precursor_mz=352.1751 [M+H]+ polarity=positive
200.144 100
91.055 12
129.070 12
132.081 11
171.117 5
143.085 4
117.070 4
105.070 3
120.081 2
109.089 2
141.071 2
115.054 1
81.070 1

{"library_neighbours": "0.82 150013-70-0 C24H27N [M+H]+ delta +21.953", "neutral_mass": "351.1671", "candidate_formulas": "C12H26N5O5P (+1.9 ppm), C17H20F3N5 (+2.1 ppm), C14H27ClFN5S (+5.3 ppm), C13H27Cl2N7 (-7.6 ppm); 40 CHNOPSFCl formulas within 10 ppm", "formula": "C17H20F3N5", "precursor_ion": "C17H21F3N5+", "rdbe": "9", "smiles": "FC(F)(F)Cn1nnnc1CN1CC(c2ccccc2)C2CCCC21", "instrument": "Bruker timsTOF Pro 2", "collision_energy": "40 eV", "ccs": "181.6"}
